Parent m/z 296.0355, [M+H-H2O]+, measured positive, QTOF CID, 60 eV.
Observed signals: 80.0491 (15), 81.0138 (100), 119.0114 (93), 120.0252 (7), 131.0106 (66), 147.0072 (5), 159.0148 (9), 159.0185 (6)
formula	C11H11F4NO3S
smiles	O=S(=O)(c1cc(F)c(F)cc1F)N1CC(F)CC1CO
